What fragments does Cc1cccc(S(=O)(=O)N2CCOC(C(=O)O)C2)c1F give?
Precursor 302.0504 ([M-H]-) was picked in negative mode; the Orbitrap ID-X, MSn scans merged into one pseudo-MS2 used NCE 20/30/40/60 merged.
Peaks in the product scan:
41.0029;21[C2HO-] 43.0187;32[C2H3O-] 77.9654;2[NO2S-] 155.0172;4[C7H7O2S-] 188.0187;4[C7H7FNO2S-] 238.0542;3[C11H12NO3S-] 258.0601;100[C11H13FNO3S-] 302.0499;36[C12H13FNO5S-]
